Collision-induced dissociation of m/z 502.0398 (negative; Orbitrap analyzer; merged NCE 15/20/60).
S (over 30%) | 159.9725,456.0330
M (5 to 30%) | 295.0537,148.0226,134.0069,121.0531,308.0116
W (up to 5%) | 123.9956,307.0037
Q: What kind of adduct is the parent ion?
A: [M+HCOO]-
Q: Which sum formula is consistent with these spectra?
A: C22H17Cl2N3O2S
Q: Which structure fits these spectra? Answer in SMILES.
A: Cc1cc(OCc2nc3ccccc3s2)ccc1NC(=O)Nc1ccc(Cl)c(Cl)c1
Q: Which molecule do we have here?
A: diflapolin
